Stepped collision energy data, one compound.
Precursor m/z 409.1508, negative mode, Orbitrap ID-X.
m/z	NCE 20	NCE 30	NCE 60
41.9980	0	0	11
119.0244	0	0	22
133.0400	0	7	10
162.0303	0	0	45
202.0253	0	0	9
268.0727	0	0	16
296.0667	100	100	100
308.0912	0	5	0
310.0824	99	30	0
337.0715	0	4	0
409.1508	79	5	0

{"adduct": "[M-H]-", "formula": "C21H22N4O5", "smiles": "c1cc2c(cc1Cn1c(=O)c3ncccc3n(CC(=O)NC(C)(C)C)c1=O)OCO2"}
